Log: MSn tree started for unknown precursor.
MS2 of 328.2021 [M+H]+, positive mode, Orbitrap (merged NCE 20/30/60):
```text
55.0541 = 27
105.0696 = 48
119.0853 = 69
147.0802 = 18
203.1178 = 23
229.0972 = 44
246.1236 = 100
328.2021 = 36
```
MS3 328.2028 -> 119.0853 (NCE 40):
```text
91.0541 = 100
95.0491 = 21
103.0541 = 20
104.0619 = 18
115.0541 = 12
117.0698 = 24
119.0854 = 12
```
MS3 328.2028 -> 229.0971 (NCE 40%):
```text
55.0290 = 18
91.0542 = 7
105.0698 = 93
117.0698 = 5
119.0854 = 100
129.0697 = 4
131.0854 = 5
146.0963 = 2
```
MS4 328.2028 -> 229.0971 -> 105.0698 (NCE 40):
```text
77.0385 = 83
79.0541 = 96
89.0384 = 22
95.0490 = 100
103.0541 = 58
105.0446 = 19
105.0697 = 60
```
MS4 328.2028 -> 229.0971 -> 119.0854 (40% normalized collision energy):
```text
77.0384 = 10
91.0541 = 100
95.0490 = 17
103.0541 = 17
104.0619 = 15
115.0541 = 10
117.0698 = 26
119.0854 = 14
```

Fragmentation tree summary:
C19H26N3O2+ -(C10H15N3O2)-> C9H11+
C19H26N3O2+ -(C6H13N)-> C13H13N2O2+ -(C5H4N2O2)-> C8H9+
C19H26N3O2+ -(C6H13N)-> C13H13N2O2+ -(C4H2N2O2)-> C9H11+
Based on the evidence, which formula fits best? C19H25N3O2
Name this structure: N-cyclohexyl-2-{5-[2-(3-methylphenyl)ethyl]-1,2,4-oxadiazol-3-yl}acetamide
Tentative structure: Cc1cccc(CCc2nc(CC(=O)NC3CCCCC3)no2)c1
